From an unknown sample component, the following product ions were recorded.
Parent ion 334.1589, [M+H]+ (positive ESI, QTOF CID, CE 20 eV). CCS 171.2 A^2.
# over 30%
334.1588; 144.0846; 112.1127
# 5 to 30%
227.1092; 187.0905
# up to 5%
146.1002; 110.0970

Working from [M+H]+: M = 334.1589 - 1.0073 = 333.1516 Da.
formula_candidates=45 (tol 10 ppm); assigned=C17H23N3O2S; error=+1.6 ppm; rdbe=8
Fragment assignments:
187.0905 C8H15N2OS+, loss of C9H9NO
144.0846 C7H14NS+, loss of C10H10N2O2
112.1127 C7H14N+, loss of C10H10N2O2S
Note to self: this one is Cc1ccc(OCc2nnc(SCC3CCCN(C)C3)o2)cc1, C17H23N3O2S.
